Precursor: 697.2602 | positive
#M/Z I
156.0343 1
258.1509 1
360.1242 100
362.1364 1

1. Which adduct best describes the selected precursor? [2M+Na]+
2. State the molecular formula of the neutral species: C17H23NO4S
3. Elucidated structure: CS(=O)(=O)CC1(CC(=O)N2CCc3ccccc3C2CO)CC1
4. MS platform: Bruker timsTOF Pro 2
5. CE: 40 eV
6. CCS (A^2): 255.7
